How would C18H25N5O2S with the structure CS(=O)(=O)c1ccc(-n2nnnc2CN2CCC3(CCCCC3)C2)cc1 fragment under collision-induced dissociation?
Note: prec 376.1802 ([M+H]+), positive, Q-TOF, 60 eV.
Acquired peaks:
152.144 100 C10H18N+
109.102 19 C8H13+
81.071 10 C6H9+
79.056 3 C6H7+
132.069 3
CCS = 202.4
